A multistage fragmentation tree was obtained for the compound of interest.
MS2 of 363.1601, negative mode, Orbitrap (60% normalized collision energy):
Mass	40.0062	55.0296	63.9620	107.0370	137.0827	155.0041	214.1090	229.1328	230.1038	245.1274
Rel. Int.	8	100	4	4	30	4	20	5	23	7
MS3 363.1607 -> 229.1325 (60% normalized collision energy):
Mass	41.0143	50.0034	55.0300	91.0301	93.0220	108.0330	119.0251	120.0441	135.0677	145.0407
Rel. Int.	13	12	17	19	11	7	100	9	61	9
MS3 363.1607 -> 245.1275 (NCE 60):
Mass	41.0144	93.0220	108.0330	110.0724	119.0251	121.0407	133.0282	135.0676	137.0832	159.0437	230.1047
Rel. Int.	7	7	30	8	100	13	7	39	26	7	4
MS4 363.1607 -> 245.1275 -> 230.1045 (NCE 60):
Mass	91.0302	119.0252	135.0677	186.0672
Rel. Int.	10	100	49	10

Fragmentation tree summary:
C16H23N6O2S- -(C4H8NO2S)-> C12H15N5-
ADDUCT: [M-H]-
FORMULA: C16H24N6O2S
SMILES: c1cc(NCc2nnc(C(C)C)n2C)ncc1S(=O)(=O)N1CCCC1
